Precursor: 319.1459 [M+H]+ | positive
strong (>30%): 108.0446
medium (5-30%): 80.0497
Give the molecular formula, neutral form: C17H19FN2O3
Precursor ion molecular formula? C17H20FN2O3+
Name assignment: N-{5-fluoro-2-[(oxolan-2-yl)methoxy]phenyl}-1-methyl-1H-pyrrole-2-carboxamide
Any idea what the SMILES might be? Cn1cccc1C(=O)Nc1cc(F)ccc1OCC1CCCO1
Instrument: Bruker timsTOF Pro 2
CE: 20/40/60 eV combined
Collision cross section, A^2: 170.4
